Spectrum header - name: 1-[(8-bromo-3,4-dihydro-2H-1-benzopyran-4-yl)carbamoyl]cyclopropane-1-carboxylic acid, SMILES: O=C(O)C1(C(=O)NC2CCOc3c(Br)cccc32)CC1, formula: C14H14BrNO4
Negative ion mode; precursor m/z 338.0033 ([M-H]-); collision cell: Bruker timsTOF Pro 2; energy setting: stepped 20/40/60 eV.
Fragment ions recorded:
big peaks, over 30%:
78.920 [Br-] / 214.088 [C13H12NO2-] / 294.014 [C13H13BrNO2-] / 338.004 [C14H13BrNO4-]
mid-size peaks, 5 to 30%:
84.047 [C4H6NO-] / 265.983 [C11H9BrNO2-]
small peaks, up to 5%:
93.036 [C6H5O-]
Collision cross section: 173.3
